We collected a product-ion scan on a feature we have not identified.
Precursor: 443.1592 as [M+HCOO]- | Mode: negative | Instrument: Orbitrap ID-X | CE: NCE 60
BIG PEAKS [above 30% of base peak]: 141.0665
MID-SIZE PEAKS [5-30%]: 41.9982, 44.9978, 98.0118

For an [M+HCOO]- ion, the uncharged species has mass 443.1592 - 44.9982 = 398.1610 Da.
Mass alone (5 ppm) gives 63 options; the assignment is C19H27ClN2O5, error +0.4 ppm, RDBE 7.
Reading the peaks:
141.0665 C6H9N2O2-, loss of C14H19ClO5
44.9978 CHO2-, loss of C19H27ClN2O5
41.9982 CNO-, loss of C19H28ClNO6; cyanate
Q: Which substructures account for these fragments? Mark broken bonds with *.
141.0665 *NC(=O)C(NC(*)=O)C(C)C
The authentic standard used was (S,S)-Valifenalate, C19H27ClN2O5, SMILES C(C)(C)C(NC(=O)OC(C)C)C(=O)NC(CC(=O)OC)c1ccc(Cl)cc1.
